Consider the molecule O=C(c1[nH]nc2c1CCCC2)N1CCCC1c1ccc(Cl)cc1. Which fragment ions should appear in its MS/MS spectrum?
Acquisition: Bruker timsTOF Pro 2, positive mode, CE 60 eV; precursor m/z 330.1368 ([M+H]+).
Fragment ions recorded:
149.0716 (100)  121.0404 (6)  129.0707 (6)  94.0663 (5)  130.0780 (5)  77.0397 (5)  125.0160 (5)  128.0627 (3)  115.0551 (3)  121.0769 (2)  80.0510 (2)  91.0558 (2)
CCS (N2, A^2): 180.2
